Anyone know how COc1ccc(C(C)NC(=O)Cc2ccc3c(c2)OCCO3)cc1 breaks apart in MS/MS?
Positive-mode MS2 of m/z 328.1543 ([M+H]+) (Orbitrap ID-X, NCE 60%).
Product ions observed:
79.0538 10 <C6H7+>, 95.0487 2 <C6H7O+>, 103.0538 8 <C8H7+>, 105.0694 43 <C8H9+>, 120.0565 7 <C8H8O+>, 135.0800 100 <C9H11O+>, 149.0593 12 <C9H9O2+>
